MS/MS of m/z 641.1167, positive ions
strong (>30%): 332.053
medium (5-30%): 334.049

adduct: [2M+Na]+
formula: C15H13F2NO2S
instrument: Bruker timsTOF Pro 2
collision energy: 20 eV
ccs: 243.9
